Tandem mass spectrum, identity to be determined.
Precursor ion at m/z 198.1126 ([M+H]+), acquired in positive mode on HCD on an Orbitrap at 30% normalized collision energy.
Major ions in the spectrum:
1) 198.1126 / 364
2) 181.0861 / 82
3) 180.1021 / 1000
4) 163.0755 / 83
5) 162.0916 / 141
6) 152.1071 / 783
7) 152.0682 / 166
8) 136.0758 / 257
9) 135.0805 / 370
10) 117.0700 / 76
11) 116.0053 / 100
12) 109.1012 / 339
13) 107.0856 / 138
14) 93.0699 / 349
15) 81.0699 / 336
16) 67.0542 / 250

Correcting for [M+H]+, the parent compound comes out at 198.1126 - 1.0073 = 197.1053 Da.
Filtering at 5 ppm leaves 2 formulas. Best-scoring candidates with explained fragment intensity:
C10H15NO3 +0.7 ppm, 87%
C8H17F2NS +1.8 ppm, 2%
The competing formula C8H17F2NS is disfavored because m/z 180.1021, explained by C10H15NO3 as C10H14NO2+, is not a subformula ion of it.
The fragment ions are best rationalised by C10H15NO3 (delta +0.7 ppm, RDBE 4).
Taking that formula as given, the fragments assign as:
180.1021 C10H14NO2+, loss of water (H2O)
152.1071 C9H14NO+, loss of formic acid (or H2O + CO) (CH2O2)
136.0758 C8H10NO+, loss of C2H6O2
135.0805 C9H11O+, loss of CH5NO2
109.1012 C8H13+, loss of C2H3NO3
93.0699 C7H9+, loss of C3H7NO3
81.0699 C6H9+, loss of C4H7NO3
Which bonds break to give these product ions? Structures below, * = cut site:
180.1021 *C(=O)C1CC(=O)NC2CCCCC21
152.1071 *C1CC(=O)NC2CCCCC12
136.0758 *CC(=O)NC1CCCCC1*
81.0699 *C1CCCCC1*
Assigned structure O=C1CC(C(=O)O)C2CCCCC2N1; molecular formula C10H15NO3.
